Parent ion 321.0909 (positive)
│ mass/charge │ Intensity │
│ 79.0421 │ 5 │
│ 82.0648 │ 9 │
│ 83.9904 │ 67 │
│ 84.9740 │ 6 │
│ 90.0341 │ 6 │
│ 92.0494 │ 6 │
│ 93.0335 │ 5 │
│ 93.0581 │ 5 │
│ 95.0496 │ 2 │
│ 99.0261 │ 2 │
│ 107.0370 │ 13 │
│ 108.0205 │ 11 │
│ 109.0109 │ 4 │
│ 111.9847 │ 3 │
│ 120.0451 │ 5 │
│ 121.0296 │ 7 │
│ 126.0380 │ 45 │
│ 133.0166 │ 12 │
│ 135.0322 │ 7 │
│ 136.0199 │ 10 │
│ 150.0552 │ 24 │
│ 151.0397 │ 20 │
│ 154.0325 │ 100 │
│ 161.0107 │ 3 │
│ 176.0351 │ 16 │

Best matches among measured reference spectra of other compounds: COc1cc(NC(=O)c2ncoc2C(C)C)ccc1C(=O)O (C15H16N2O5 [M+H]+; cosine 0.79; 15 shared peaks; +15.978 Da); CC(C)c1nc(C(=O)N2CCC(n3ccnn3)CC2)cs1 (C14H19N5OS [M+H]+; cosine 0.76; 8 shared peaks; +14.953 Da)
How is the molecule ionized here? [M+H]+
Predicted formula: C15H16N2O4S
Give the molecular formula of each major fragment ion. 154.0325 C7H8NOS+, 126.0380 C6H8NS+, 83.9904 C3H2NS+
Please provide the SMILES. COc1cc(NC(=O)c2csc(C(C)C)n2)ccc1C(=O)O
Name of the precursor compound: 2-methoxy-4-[2-(propan-2-yl)-1,3-thiazole-4-amido]benzoic acid
MS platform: Bruker timsTOF Pro 2
Which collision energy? 60 eV
Collision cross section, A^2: 178.5
